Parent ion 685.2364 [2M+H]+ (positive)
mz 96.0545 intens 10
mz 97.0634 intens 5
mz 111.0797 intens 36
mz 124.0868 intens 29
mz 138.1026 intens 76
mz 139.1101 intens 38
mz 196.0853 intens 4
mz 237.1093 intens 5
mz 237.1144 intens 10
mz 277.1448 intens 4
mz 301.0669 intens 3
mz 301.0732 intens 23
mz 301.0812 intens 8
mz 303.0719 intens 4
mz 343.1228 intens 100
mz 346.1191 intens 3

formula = C17H18N4O2S
smiles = CCCn1c(C)nnc1CN1c2cccc3cccc(c23)S1(=O)=O
instrument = Bruker timsTOF Pro 2
collision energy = 60 eV
ccs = 248.8
